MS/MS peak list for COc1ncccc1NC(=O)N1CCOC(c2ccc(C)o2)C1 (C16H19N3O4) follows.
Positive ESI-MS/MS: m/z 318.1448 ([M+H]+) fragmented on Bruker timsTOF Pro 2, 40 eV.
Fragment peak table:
# m/z	RelativeIntensity	annotation
151.051	100	C7H7N2O2+
136.027	41	C6H4N2O2+
123.056	9	C6H7N2O+
119.025	3	C6H3N2O+
95.061	3	C5H7N2+
92.037	2	C5H4N2+
123.069	2	C7H9NO+
CCS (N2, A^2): 178.1
